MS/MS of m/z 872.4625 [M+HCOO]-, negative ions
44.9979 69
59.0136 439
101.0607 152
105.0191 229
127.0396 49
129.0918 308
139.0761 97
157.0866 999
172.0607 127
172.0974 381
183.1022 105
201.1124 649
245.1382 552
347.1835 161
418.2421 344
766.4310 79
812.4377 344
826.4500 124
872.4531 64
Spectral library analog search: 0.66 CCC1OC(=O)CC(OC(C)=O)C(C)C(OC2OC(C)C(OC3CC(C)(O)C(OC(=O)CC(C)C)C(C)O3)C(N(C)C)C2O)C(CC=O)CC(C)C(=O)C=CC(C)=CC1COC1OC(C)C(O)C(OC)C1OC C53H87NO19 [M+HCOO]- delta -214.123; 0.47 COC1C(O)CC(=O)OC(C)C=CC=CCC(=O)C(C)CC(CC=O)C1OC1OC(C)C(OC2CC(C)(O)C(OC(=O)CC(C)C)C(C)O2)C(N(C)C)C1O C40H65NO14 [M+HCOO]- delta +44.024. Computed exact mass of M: 827.4667. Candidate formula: C42H69NO15. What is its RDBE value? 9. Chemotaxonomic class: Carbohydrates and carbohydrate conjugates. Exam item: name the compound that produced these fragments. josamycin. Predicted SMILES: N(C)(C)C1C(O)C(OC2C(CC=O)CC(C)C(O)C=CC=CCC(C)OC(=O)CC(OC(C)=O)C2OC)OC(C)C1OC1CC(C)(O)C(OC(=O)CC(C)C)C(C)O1. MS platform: Orbitrap ID-X. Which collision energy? NCE 15%.
